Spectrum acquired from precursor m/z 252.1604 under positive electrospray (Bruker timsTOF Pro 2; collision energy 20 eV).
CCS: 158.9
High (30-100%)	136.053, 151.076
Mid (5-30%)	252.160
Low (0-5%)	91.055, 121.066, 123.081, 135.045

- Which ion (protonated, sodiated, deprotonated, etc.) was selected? [M+H]+
- Monoisotopic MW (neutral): 251.1521
- What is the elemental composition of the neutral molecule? C14H21NO3
- What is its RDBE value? 5
- Deduced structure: COc1cccc(CNC2CCOCC2)c1OC
